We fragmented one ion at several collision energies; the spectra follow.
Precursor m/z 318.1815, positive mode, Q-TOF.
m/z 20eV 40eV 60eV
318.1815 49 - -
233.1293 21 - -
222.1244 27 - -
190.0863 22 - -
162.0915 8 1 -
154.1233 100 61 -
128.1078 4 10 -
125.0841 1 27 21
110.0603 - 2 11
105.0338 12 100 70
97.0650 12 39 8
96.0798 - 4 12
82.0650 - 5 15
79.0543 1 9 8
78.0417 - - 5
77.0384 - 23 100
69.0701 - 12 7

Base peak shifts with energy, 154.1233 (C9H16NO+) first, then 77.0384 (C6H5+) at the top of the ramp.
ADDUCT: [M+H]+
FRAGMENTS: 222.1244 C11H16N3O2+; 154.1233 C9H16NO+; 128.1078 C7H14NO+; 125.0841 C7H11NO+; 110.0603 C6H8NO+; 97.0650 C6H9O+; 96.0798 C6H10N+; 82.0650 C5H8N+
FORMULA: C17H23N3O3
SMILES: CC(c1nnc(-c2ccccc2)o1)N(C)CC1(O)CCOCC1
